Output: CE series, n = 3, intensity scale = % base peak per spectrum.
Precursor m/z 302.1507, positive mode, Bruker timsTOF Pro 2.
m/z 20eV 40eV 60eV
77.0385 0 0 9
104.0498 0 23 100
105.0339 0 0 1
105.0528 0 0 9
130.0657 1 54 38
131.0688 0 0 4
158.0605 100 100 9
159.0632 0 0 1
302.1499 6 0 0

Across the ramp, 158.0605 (C10H8NO+) is the base peak at the low end and 104.0498 (C7H6N+) at the high end.
ADDUCT: [M+H]+
FORMULA: C16H19N3O3
SMILES: NC(=O)C1(O)CCN(Cc2cnc(-c3ccccc3)o2)CC1
NAME: 4-hydroxy-1-[(2-phenyl-1,3-oxazol-5-yl)methyl]piperidine-4-carboxamide
